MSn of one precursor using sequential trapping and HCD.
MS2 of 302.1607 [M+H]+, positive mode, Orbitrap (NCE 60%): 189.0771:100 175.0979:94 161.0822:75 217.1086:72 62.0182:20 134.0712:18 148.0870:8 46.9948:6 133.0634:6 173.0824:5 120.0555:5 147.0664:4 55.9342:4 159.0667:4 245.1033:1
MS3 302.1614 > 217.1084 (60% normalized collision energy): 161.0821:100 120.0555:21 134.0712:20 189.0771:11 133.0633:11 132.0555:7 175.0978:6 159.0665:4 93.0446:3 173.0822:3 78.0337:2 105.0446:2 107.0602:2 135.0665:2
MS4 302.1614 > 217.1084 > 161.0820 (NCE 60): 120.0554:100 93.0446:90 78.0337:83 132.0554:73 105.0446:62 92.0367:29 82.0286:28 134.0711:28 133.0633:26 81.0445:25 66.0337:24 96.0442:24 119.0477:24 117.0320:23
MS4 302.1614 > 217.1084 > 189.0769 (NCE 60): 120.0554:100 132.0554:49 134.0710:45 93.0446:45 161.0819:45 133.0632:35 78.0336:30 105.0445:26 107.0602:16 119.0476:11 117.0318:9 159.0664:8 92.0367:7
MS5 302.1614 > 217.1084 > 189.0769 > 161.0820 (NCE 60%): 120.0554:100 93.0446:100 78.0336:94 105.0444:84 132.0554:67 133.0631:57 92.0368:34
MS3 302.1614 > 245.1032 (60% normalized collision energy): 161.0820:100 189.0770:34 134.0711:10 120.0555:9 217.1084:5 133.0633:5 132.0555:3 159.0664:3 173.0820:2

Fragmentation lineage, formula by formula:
C15H20N5O2+ -(C4H7NO)-> C11H13N4O+ -(C3H4O)-> C8H9N4+
C15H20N5O2+ -(C4H7NO)-> C11H13N4O+ -(C2H4)-> C9H9N4O+ -(CO)-> C8H9N4+
C15H20N5O2+ -(C3H7N)-> C12H13N4O2+
1. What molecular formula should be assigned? C15H19N5O2
2. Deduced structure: Cn1c(N2CCOC(C(=O)NC3CC3)C2)nc2cccnc21
